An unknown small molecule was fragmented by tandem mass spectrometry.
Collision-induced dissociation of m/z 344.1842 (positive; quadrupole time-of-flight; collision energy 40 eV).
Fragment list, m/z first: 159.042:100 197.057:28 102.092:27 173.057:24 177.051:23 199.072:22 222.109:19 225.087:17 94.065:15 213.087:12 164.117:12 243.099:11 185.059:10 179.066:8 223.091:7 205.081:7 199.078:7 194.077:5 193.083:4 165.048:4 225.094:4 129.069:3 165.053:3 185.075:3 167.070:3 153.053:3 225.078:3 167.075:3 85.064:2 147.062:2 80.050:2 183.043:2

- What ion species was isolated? [M+H]+
- What's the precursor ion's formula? C18H25F3NO2+
- Loss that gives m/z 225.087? C5H13NO2
- Which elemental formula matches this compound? C18H24F3NO2
- Substructure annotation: amide; benzene ring; trifluoromethyl
- Best-matching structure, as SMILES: CC(C)(C)C(=O)NCC1(c2cccc(C(F)(F)F)c2)CCOCC1
